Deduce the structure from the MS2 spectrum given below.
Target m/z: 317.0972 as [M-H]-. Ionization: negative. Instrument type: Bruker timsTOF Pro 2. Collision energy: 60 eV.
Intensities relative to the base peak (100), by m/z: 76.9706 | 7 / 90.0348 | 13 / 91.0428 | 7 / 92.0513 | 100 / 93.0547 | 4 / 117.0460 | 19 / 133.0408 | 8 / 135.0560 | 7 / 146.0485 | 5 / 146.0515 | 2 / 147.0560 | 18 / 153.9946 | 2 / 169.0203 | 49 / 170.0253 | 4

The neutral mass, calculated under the [M-H]- assumption, is 317.0972 + 1.0073 = 318.1045 Da.
Within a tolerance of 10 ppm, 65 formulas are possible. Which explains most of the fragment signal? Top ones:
C9H18N8OS2 -0.1 ppm, 96%
C16H16ClFN4 -0.9 ppm, 92%
C16H18N2O3S +2.1 ppm, 99%
C11H19ClN6OS +4.8 ppm, 96%
C10H19N6O2PS +5.3 ppm, 98%
We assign C16H18N2O3S, which fits the MS/MS peaks best (+2.1 ppm; RDBE = 9).
Top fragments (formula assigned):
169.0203 C7H7NO2S-, loss of C9H10NO
147.0560 C8H7N2O-, loss of C8H10O2S
117.0460 C7H5N2-, loss of C9H12O3S
92.0513 C6H6N-, loss of C10H11NO3S
90.0348 C6H4N-, loss of C10H13NO3S
Here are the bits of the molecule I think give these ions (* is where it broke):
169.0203 *c1ccc(NS(C)(=O)=O)cc1
147.0560 *CNC(=O)c1ccc(N*)cc1
92.0513 *Nc1ccc(*)cc1
90.0348 *Nc1ccc(*)cc1
Formula C16H18N2O3S - structure CS(=O)(=O)Nc1ccc(C(=O)NCCc2ccccc2)cc1.
